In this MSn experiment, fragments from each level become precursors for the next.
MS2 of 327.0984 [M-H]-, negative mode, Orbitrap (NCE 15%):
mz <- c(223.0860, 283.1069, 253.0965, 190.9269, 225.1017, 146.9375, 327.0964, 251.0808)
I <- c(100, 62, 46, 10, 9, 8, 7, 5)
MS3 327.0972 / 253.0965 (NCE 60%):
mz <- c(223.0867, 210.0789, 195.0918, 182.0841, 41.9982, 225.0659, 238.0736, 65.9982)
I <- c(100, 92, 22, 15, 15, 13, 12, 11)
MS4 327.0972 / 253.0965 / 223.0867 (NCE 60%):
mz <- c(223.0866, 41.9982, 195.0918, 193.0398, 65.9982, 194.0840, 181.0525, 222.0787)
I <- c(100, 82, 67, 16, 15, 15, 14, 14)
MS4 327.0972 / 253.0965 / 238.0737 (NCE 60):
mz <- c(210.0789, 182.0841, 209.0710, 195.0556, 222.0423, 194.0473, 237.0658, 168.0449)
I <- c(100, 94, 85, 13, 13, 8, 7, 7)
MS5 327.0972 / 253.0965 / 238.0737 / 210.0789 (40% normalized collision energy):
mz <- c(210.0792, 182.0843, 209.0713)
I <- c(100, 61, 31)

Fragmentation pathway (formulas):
C17H15N2O5-, minus C2H2O3 gives C15H13N2O2-, minus CH2O gives C14H11N2O-
C17H15N2O5-, minus C2H2O3 gives C15H13N2O2-, minus CH3 gives C14H10N2O2-, minus CO gives C13H10N2O-
FORMULA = C17H16N2O5
CLASS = Naphthyridines
SMILES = COc1cc2nc(O)c3c(C)nc(C)c(C(=O)O)c3c2cc1OC
NAME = 8,9-dimethoxy-2,4-dimethyl-5-oxo-5,6-dihydrobenzo[c][2,7]naphthyridine-1-carboxylic acid
